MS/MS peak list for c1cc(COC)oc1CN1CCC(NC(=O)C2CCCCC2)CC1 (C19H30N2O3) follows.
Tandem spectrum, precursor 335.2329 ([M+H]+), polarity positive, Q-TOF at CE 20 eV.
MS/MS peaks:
- mid (5–30 %): 97.065 [C6H9O+] 211.181 [C12H23N2O+]
- high (> 30 %): 125.060 [C7H9O2+] 303.207 [C18H27N2O2+] 335.233 [C19H31N2O3+]
